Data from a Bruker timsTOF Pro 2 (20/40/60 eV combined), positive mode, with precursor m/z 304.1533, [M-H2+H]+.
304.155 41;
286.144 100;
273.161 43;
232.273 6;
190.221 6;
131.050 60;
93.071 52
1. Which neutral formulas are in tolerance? C8H22F3N7S (+2.4 ppm), C17H23NO4 (-3.4 ppm), C10H23ClF3N5 (+7.4 ppm), C12H23N3O6 (+9.8 ppm); 20 CHNOPSFCl formulas within 10 ppm
2. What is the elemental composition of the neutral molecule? C17H23NO4
3. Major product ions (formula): 286.144 C17H20NO3+, 131.050 C9H7O+, 93.071 C7H9+
4. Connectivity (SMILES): CC(C)C1CCOC1C(=O)NCCc1ccc(C(=O)O)cc1
